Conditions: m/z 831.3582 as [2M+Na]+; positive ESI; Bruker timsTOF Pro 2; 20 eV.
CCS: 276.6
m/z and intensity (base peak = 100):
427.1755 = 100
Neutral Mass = 404.1848
Formula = C23H24N4O3
